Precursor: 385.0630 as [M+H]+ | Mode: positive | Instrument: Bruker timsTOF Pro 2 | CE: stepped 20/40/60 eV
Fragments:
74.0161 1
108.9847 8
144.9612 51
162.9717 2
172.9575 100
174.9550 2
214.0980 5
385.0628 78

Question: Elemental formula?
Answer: C19H14Cl2N4O
Question: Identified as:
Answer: 3,5-dichloro-N-[1-(4-cyanophenyl)-3,4-dimethyl-1H-pyrazol-5-yl]benzamide
Question: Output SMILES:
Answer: c1(Cl)cc(Cl)cc(C(=O)Nc2c(C)c(C)nn2-c2ccc(C#N)cc2)c1
